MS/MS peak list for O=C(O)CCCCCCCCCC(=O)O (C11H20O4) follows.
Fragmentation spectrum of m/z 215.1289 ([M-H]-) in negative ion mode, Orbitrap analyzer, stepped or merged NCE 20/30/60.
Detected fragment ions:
picco 153.1280: 49, picco 197.1177: 50, picco 215.1281: 100
